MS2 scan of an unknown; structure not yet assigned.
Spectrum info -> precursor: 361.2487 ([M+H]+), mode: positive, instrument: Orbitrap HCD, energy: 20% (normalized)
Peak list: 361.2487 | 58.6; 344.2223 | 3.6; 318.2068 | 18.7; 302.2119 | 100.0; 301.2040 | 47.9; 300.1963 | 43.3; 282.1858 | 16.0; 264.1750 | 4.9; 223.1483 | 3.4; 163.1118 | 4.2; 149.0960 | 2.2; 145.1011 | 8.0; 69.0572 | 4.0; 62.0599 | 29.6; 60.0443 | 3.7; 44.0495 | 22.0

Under [M+H]+, neutral M equals 361.2487 - 1.0073 = 360.2414 Da.
Note: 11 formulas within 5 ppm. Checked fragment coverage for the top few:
C21H32N2O3 +0.4 ppm, 92%
C14H32N8OS -1.5 ppm, 88%
C16H33ClN6O +2.7 ppm, 87%
C15H33N6O2P +3.2 ppm, 91%
C14H29FN8O2 +4.6 ppm, 89%
Parsimony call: C21H32N2O3 (+0.4 ppm, RDBE 7) beats C15H33N6O2P, which covers the fragments equally but needs more heteroatom kinds.
Consistent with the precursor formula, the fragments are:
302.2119 C19H28NO2+, loss of C2H5NO
301.2040 C19H27NO2+, loss of C2H6NO
300.1963 C19H26NO2+, loss of C2H7NO
62.0599 C2H8NO+, loss of C19H25NO2
44.0495 C2H6N+, loss of C19H27NO3
Interpreted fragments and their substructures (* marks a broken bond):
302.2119 *N=C1CCC2(C)C(C1)C(=O)CC1C3CCC(=O)C3(C)CCC12
301.2040 *N=C1CCC2(C)C(C1)C(=O)CC1C3CCC(=O)C3(C)CCC12
300.1963 *N=C1CCC2(C)C(C1)C(=O)CC1C3CCC(=O)C3(C)CCC12
62.0599 *OCCN
Structure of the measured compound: Istaroxime, C21H32N2O3, CC12CCC3C(CC(=O)C4CC(=NOCCN)CCC43C)C1CCC2=O.
